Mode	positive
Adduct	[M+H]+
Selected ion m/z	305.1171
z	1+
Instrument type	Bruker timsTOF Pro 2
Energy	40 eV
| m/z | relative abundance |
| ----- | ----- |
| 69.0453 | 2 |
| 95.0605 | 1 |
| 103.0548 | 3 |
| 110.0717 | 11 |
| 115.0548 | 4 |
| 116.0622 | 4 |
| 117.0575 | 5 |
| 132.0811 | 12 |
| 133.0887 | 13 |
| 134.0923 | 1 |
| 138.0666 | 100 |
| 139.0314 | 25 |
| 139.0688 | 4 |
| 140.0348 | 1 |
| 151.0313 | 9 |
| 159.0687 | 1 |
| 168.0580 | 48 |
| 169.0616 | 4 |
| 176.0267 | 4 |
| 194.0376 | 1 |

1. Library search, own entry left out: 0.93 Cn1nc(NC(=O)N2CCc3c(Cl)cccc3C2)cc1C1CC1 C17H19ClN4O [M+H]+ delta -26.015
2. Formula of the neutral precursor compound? C15H17ClN4O
3. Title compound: 7-chloro-N-(1,5-dimethyl-1H-pyrazol-3-yl)-1,2,3,4-tetrahydroisoquinoline-2-carboxamide
4. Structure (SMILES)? Cc1cc(NC(=O)N2CCc3ccc(Cl)cc3C2)nn1C
